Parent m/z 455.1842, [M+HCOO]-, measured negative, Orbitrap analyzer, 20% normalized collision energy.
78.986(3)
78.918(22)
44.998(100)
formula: C21H23FN6O2
rdbe: 13
groups: urea, benzene ring, piperidine, pyrazole, pyrimidine, aryl fluoride
smiles: Cn1cc(-c2cnc(OC3CCN(C(=O)NCc4ccc(F)cc4)CC3)nc2)cn1
